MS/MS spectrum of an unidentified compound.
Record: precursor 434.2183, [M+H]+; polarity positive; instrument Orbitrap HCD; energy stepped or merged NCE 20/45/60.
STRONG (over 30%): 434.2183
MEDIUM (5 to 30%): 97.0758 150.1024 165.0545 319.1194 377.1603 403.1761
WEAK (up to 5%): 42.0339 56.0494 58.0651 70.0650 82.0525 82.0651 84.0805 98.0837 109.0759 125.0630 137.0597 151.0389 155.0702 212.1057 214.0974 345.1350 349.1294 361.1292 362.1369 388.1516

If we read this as [M+H]+, the neutral should be 434.2183 - 1.0073 = 433.2110 Da.
5 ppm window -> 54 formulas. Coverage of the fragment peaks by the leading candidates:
C22H29F2N5S -0.3 ppm, 97%
C16H31N7O5S +0.7 ppm, 98%
C24H27N5O3 -0.8 ppm, 98%
C15H29FN9O3P -1.1 ppm, 90%
C16H29ClFN9O2 -1.5 ppm, 96%
Result: C24H27N5O3 (-0.8 ppm, RDBE 14). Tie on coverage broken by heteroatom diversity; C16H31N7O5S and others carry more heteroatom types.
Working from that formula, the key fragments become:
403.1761 C23H23N4O3+, loss of methylamine (CH5N)
377.1603 C21H21N4O3+, loss of C3H7N
362.1369 C20H18N4O3+, loss of C4H10N
361.1292 C20H17N4O3+, loss of C4H11N
319.1194 C18H15N4O2+, loss of C6H13NO
165.0545 C9H9O3+, loss of C15H19N5
150.1024 C8H12N3+, loss of C16H16N2O3
97.0758 C5H9N2+, loss of C19H19N3O3
84.0805 C5H10N+, loss of C19H18N4O3
Spectrum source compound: COc1cc(OC)cc(C(=O)Nc2ccc(-c3ccc(N4CCN(C)CC4)nn3)cc2)c1, C24H27N5O3.
